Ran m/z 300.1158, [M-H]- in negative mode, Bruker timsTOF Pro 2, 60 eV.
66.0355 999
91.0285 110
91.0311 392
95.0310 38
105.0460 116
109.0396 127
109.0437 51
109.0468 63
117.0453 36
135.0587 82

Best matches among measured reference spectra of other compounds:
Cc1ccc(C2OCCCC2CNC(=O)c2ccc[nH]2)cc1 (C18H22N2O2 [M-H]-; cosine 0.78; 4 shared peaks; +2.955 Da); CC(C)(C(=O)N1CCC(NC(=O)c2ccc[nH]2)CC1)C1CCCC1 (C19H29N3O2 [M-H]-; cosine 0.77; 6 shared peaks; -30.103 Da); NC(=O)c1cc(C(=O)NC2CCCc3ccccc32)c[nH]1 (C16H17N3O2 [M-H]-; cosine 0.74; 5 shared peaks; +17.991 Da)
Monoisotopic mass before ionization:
301.1227
Molecular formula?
C16H16FN3O2
Q: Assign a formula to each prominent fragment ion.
109.0468 C7H6F-; 109.0396 C5H5N2O-; 105.0460 C6H5N2-; 95.0310 C6H4F-; 91.0285 C5H3N2-
rdbe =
10
Candidate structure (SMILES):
O=C(NC1CCN(Cc2ccc(F)cc2)C1=O)c1ccc[nH]1
